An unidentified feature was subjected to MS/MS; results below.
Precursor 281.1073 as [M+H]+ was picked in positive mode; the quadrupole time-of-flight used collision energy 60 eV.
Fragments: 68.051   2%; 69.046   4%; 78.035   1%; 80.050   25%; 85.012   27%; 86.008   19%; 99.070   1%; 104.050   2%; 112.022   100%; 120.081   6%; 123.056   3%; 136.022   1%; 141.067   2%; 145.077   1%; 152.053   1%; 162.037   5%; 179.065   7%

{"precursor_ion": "C12H17N4O2S+", "fragments": "179.065 C9H11N2S+; 162.037 C9H8NS+; 112.022 C5H6NS+; 86.008 C3H4NS+; 80.050 C5H6N+; 69.046 C3H5N2+", "formula": "C12H16N4O2S", "name": "(3R,5R)-5-(3-methyl-1,2,4-oxadiazol-5-yl)-1-[2-(1,2-thiazol-5-yl)ethyl]pyrrolidin-3-ol", "smiles": "Cc1noc(C2CC(O)CN2CCc2ccns2)n1"}
